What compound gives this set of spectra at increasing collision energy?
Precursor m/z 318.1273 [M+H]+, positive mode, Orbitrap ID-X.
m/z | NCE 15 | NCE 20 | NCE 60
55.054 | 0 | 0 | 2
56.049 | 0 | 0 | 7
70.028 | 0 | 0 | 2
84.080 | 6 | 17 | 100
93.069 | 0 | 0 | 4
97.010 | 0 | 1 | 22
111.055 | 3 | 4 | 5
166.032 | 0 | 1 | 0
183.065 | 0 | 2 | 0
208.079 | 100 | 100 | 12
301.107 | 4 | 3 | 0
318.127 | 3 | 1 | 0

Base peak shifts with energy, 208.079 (C11H14NOS+) first, then 84.080 (C5H10N+) at the top of the ramp.
Fragments	208.079 C11H14NOS+; 97.010 C5H5S+; 84.080 C5H10N+
Formula	C16H19N3O2S
Smiles	Cc1nccc(OC2CCCN(C(=O)Cc3ccsc3)C2)n1
